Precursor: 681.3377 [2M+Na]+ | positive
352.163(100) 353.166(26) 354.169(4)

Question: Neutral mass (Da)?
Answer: 329.1739
Question: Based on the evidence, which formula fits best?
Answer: C18H23N3O3
Question: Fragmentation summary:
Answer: 352.163 C18H23N3NaO3+
Question: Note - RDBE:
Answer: 9
Question: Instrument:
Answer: Bruker timsTOF Pro 2
Question: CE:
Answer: 20/40/60 eV combined
Question: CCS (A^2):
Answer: 263.5
